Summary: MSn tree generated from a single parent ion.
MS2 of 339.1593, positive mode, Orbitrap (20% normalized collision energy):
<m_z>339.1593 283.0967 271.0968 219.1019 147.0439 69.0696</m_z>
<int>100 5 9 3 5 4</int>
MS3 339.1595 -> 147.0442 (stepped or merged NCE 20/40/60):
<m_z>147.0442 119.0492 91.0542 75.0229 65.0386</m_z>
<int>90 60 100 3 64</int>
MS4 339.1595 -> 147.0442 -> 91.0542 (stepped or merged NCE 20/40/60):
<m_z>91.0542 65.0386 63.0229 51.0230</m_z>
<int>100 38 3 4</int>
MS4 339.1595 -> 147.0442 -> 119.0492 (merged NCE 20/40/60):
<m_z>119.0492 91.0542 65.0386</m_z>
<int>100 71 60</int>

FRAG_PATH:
C21H23O4+ -(C12H16O2)-> C9H7O2+ -(C2O2)-> C7H7+
C21H23O4+ -(C12H16O2)-> C9H7O2+ -(CO)-> C8H7O+
Q: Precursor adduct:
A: [M+H]+
Q: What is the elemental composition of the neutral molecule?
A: C21H22O4
Q: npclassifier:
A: Shikimates and Phenylpropanoids / Flavonoids / Flavanones
Q: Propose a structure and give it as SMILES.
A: c12cc(OC)c(CC=C(C)C)cc1C(=O)CC(c1ccc(O)cc1)O2
Q: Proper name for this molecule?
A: Bavachinin
